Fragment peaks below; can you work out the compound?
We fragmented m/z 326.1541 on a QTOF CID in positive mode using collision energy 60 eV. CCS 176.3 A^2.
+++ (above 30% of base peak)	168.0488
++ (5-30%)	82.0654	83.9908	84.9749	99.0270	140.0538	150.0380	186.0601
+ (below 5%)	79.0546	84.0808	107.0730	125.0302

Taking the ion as [M+H]+, the neutral mass is 326.1541 - 1.0073 = 325.1468 Da.
10 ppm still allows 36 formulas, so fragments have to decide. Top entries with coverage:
C15H23N3O3S +2.5 ppm, 98%
C9H24N7O2PS +5.7 ppm, 94%
C20H23NOS -9.9 ppm, 94%
Going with C15H23N3O3S here - most fragments fit it, +2.5 ppm off, RDBE 6.
What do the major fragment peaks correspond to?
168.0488 C8H10NOS+, loss of C7H14N2O2
150.0380 C8H8NS+, loss of C7H16N2O3
140.0538 C7H10NS+, loss of C8H14N2O3
83.9908 C3H2NS+, loss of C12H22N2O3
82.0654 C5H8N+, loss of C10H16N2O3S
Cleaved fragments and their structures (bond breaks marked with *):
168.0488 *C(=O)c1csc(CC(C)C)n1
140.0538 *c1csc(CC(C)C)n1
83.9908 *c1csc(*)n1
82.0654 *N1CCC(*)(C)C1
These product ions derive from CC(C)Cc1nc(C(=O)N2CCC(C)(NCC(=O)O)C2)cs1, molecular formula C15H23N3O3S.
